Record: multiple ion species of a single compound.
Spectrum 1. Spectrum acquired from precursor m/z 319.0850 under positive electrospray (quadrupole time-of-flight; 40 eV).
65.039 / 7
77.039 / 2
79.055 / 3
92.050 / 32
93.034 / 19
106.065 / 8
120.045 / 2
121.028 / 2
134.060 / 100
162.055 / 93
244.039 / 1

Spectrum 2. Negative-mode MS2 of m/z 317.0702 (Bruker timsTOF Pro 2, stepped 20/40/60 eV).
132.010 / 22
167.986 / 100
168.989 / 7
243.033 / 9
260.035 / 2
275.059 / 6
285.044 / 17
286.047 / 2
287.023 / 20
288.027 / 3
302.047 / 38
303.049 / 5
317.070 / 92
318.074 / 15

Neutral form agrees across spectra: 318.0777 from 319.0850 as [M+H]+, 318.0775 from 317.0702 as [M-H]-.
FORMULA	C16H15ClN2O3
FRAGMENTS	from the [M-H]- precursor, 302.047 C15H11ClN2O3-; 287.023 C14H8ClN2O3-; 285.044 C15H10ClN2O2-; 167.986 C7H3ClNO2-; 132.010 C7H2NO2-
SMILES	c1(NC(C)=O)cccc(C(=O)Nc2cc(Cl)ccc2OC)c1
